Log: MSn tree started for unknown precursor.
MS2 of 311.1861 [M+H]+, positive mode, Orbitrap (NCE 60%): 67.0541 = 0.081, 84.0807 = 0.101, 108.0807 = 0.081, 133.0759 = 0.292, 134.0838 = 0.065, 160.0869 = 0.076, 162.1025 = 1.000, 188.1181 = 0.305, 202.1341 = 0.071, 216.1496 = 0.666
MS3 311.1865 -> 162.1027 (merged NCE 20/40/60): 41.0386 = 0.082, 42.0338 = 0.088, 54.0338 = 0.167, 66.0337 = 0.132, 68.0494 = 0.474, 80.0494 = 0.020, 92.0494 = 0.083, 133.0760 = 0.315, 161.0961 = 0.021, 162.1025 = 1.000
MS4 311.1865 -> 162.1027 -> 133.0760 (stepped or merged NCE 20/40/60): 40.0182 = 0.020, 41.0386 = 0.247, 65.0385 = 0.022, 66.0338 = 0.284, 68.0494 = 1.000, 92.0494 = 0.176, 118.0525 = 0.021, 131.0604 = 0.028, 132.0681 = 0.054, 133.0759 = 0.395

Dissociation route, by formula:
C18H23N4O+ -(C9H11NO)-> C9H12N3+ -(CH3N)-> C8H9N2+
Suggest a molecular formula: C18H22N4O
Output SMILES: Cc1cc(N2CCC(COc3ccccn3)C2)nc(C2CC2)n1
